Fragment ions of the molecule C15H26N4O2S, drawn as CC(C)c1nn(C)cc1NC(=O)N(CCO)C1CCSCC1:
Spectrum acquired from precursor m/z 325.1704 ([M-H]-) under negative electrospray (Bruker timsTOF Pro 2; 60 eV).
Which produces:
strong (>30%): 68.0511 [C4H6N-] 96.0820 [C6H10N-] 114.0374 [C5H8NS-] 123.0786
medium (5-30%): 84.0814 [C5H10N-] 142.0690 [C7H12NS-] 134.0727 [C7H8N3-]
weak (<5%): 95.0246 [C4H3N2O-]
CCS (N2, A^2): 185.0
